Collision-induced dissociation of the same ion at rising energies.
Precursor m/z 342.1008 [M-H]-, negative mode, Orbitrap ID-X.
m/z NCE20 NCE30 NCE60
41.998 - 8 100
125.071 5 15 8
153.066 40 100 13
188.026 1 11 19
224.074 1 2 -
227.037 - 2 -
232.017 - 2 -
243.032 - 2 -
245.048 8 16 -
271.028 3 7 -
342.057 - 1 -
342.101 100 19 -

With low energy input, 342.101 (C18H17ClN3O2-) is the prominent product ion; with high energy input, 41.998 (CNO-) is.
Exercise: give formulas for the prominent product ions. 245.048 C13H10ClN2O-; 188.026 C11H7ClN-; 153.066 C7H9N2O2-; 125.071 C6H9N2O-; 41.998 CNO-
Q: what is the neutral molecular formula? C18H18ClN3O2
Give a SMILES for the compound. O=C(CNC(=O)c1cncc(-c2ccc(Cl)cc2)c1)NCC1CC1
Structure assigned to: 2-{[5-(4-chlorophenyl)pyridin-3-yl]formamido}-N-(cyclopropylmethyl)acetamide
